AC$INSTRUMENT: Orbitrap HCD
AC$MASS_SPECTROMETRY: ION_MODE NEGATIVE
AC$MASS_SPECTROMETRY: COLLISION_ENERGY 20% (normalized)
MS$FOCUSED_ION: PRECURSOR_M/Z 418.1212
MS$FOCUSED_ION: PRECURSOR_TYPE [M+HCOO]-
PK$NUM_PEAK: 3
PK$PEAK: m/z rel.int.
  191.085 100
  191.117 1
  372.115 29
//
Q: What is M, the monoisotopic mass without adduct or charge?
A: 373.1227
Q: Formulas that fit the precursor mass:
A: C16H24ClN3O3S (+0.8 ppm), C15H16FN9S (-0.9 ppm), C14H17F6N3O2 (+1.3 ppm), C11H19ClF3N7O2 (-2.9 ppm), C9H21ClFN9O2S (+5.0 ppm); 53 CHNOPSFCl formulas within 5 ppm
Q: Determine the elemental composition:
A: C16H24ClN3O3S
Q: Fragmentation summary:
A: 372.115 C16H23ClN3O3S-; 191.085 C7H15N2O2S-
Q: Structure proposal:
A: CS(=O)(=O)NCC1CCCCN1C(=O)NCCc1ccc(Cl)cc1
